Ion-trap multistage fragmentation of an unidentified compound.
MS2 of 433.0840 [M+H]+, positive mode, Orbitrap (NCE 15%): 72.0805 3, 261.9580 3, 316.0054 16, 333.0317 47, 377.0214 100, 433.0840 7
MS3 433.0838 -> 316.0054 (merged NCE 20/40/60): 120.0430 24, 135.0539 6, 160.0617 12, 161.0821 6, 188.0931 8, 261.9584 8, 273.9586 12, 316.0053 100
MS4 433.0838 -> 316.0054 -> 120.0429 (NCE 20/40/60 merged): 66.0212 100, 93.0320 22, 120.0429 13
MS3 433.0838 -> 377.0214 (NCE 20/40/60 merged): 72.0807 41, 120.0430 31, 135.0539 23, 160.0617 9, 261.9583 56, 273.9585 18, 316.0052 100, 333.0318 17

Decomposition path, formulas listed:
C14H22IN6O2+ -(C5H11NO2)-> C9H11IN5+
C14H22IN6O2+ -(C4H8)-> C10H14IN6O2+
Elemental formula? C14H21IN6O2. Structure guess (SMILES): CC(C)(C)OC(=O)NCCCCn1nc(I)c2c(N)ncnc21.
